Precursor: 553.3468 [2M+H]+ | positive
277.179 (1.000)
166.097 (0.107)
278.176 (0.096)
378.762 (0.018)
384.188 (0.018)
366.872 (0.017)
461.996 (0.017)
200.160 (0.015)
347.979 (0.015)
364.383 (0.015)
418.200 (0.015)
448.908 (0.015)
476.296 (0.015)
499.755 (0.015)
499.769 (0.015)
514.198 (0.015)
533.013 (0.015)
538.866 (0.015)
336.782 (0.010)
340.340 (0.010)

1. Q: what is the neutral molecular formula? C13H20N6O
2. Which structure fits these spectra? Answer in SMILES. Cc1cc(NC(=O)NCCc2cn[nH]c2)nn1C(C)C
3. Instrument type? Bruker timsTOF Pro 2
4. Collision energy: 40 eV
5. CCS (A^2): 285.6
